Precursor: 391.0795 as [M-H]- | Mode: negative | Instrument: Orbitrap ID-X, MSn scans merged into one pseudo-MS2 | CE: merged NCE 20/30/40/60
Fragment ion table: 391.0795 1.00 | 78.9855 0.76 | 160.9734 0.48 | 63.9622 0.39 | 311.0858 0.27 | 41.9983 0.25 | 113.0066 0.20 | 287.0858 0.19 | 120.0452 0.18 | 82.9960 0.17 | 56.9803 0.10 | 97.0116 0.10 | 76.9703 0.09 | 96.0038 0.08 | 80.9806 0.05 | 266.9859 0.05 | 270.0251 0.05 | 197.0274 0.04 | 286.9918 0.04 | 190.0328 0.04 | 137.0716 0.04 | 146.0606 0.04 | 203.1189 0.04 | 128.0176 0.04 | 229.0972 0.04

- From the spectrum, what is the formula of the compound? C18H20N2O4S2
- Molecular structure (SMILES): CS(=O)(=O)c1csc(C(=O)N2CCC(NC(=O)c3ccccc3)CC2)c1
